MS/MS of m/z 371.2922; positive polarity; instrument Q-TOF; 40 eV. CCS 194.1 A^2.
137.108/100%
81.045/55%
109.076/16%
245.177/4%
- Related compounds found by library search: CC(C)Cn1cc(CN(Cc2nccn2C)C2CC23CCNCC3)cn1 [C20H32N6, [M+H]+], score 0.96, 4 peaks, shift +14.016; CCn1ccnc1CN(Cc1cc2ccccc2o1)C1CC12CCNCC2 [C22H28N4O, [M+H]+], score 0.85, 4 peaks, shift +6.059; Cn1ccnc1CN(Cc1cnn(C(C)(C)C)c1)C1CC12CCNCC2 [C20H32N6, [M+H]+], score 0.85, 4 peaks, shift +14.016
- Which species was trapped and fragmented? [M+H]+
- Neutral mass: 370.2845
- Possible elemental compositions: C21H34N6 (+1.2 ppm), C20H38N2O4 (+4.8 ppm), C15H36F2N6O2 (-5.0 ppm), C25H38O2 (-6.1 ppm), C18H38N6S (-7.9 ppm); 12 CHNOPSFCl formulas within 10 ppm
- Assigned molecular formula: C21H34N6
- Assign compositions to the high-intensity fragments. 137.108 C8H13N2+, 109.076 C6H9N2+, 81.045 C4H5N2+
- Which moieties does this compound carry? secondary amine; tertiary amine; piperidine; imidazole; pyrazole
- Structure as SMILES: CCn1ccnc1CN(Cc1cnn(CC(C)C)c1)C1CC12CCNCC2
